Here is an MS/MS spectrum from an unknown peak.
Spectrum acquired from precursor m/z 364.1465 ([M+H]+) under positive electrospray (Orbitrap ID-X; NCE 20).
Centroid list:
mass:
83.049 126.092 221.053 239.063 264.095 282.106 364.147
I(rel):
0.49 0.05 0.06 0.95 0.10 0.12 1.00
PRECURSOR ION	C18H20F2N3O3+
FRAGMENTS	282.106 C13H14F2N3O2+; 264.095 C13H12F2N3O+; 221.053 C11H7F2N2O+; 126.092 C7H12NO+; 83.049 C5H7O+
FORMULA	C18H19F2N3O3
RDBE	10
SMILES	Cc1cn(-c2c(F)cccc2F)nc1C(=O)N1CCOCC12CCOC2
